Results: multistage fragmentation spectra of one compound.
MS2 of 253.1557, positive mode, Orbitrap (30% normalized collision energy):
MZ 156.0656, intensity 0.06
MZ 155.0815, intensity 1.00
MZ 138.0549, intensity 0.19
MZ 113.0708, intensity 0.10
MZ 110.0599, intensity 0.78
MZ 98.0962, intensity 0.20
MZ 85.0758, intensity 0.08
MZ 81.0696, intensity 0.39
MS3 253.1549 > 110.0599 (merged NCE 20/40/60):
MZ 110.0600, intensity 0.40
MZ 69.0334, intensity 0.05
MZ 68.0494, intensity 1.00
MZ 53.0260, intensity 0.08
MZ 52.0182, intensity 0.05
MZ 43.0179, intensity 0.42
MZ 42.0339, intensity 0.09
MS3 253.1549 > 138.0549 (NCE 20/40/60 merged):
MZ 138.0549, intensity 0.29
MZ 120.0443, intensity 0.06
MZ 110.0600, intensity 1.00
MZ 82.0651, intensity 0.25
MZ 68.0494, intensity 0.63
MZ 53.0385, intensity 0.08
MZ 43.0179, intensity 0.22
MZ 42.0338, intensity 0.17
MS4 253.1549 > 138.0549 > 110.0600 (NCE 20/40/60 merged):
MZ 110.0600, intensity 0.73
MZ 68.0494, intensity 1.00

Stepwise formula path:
C13H21N2O3+ -(C7H13NO2)-> C6H8NO+
C13H21N2O3+ -(C6H13NO)-> C7H8NO2+ -(CO)-> C6H8NO+
adduct	[M+H]+
formula	C13H20N2O3
smiles	C1CCCC1(CO)NC(=O)Cc1c(C)noc1C
